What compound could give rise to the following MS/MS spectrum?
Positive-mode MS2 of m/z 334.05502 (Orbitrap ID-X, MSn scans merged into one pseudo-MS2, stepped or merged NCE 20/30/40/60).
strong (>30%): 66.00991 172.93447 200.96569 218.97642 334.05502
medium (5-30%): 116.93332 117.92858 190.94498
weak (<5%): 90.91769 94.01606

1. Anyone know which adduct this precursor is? [M+H]+
2. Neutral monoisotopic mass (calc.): 333.0477
3. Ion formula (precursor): C15H17BrN3O+
4. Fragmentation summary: 200.96569 C6H6BrN2O+, 172.93447 C4H2BrN2O+
5. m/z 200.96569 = C6H6BrN2O+
6. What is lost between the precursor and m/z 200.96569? C9H11N
7. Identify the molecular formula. C15H16BrN3O
8. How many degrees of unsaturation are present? 9
9. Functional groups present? amide, benzene ring, pyrazole, aryl bromide
10. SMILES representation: CCn1cc(Br)c(C(=O)Nc2ccc3c(c2)CCC3)n1
